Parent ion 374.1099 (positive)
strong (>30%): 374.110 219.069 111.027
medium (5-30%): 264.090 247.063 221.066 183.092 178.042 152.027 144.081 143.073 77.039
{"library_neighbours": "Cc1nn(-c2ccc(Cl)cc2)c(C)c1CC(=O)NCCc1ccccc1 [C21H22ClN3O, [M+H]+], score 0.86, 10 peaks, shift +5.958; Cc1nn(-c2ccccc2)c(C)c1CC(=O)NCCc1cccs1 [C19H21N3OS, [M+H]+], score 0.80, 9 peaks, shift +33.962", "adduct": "[M+H]+", "formula": "C19H20ClN3OS", "fragments": "264.090 C13H15ClN3O+; 247.063 C13H12ClN2O+; 219.069 C12H12ClN2+; 111.027 C6H7S+; 77.039 C6H5+", "diagnostic_ions": "77.039 = phenyl", "smiles": "Clc1ccc(-n2nc(C)c(CC(=O)NCCc3cccs3)c2C)cc1", "instrument": "Bruker timsTOF Pro 2", "collision_energy": "20/40/60 eV combined", "ccs": "194.0"}
